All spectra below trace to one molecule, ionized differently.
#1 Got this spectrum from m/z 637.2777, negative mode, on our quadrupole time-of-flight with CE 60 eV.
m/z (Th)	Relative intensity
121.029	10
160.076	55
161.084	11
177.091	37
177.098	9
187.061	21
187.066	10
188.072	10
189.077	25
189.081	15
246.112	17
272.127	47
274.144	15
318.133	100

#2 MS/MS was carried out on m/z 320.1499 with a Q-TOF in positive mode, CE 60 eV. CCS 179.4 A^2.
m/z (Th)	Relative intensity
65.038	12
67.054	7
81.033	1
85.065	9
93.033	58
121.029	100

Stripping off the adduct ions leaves 319.1425 from 637.2777 as [2M-H]-, 319.1426 from 320.1499 as [M+H]+.
Question: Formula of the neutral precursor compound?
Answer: C17H21NO5
Question: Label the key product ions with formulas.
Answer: from the [2M-H]- precursor, 189.081 C11H11NO2-; 188.072 C11H10NO2-; 187.066 C11H9NO2-
Question: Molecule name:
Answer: (2R)-1-{4-[(oxolan-2-yl)methoxy]benzoyl}pyrrolidine-2-carboxylic acid
Question: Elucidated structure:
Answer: O=C(O)C1CCCN1C(=O)c1ccc(OCC2CCCO2)cc1
